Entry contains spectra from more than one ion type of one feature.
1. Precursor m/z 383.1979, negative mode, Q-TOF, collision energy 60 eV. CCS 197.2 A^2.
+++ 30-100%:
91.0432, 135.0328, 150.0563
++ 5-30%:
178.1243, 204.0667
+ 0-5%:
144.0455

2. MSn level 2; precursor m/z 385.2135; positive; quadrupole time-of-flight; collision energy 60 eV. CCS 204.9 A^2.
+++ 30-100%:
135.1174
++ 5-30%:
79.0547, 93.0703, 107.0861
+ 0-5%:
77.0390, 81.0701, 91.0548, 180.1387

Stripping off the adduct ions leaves 384.2052 from 383.1979 as [M-H]-; 384.2062 from 385.2135 as [M+H]+.
formula: C22H28N2O4
fragments: from the [M-H]- precursor, 204.0667 C11H10NO3-, 178.1243 C11H16NO-, 150.0563 C8H8NO2-, 135.0328 C7H5NO2-, 91.0432 C6H5N-
smiles: C12(C(=O)NCCC(=O)Nc3cccc(C(=O)OC)c3)CC3CC(CC(C3)C1)C2
